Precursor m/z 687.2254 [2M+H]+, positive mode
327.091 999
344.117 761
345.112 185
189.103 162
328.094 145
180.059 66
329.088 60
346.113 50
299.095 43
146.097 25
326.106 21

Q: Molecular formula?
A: C18H18ClN3O2
Q: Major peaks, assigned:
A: 299.095 C17H16ClN2O+, 180.059 C10H11ClN+
Q: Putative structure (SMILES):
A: NC(=O)c1cccc(NC2CCCN(c3ccccc3Cl)C2=O)c1
Q: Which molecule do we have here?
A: 3-{[1-(2-chlorophenyl)-2-oxopiperidin-3-yl]amino}benzamide
Q: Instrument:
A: Bruker timsTOF Pro 2
Q: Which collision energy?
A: stepped 20/40/60 eV
Q: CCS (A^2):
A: 245.0
